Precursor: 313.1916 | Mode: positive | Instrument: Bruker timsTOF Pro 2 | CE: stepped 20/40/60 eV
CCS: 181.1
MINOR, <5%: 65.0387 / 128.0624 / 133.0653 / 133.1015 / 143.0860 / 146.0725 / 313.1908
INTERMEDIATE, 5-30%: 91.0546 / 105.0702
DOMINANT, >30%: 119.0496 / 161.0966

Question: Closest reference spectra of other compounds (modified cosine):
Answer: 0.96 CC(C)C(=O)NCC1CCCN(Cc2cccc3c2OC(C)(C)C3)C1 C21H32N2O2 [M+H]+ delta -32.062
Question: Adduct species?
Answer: [M+H]+
Question: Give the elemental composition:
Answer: C19H24N2O2
Question: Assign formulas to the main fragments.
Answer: 161.0966 C11H13O+; 119.0496 C8H7O+; 105.0702 C8H9+; 91.0546 C7H7+
Question: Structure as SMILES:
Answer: CC1(C)Cc2cccc(CNCc3noc4c3CCCC4)c2O1
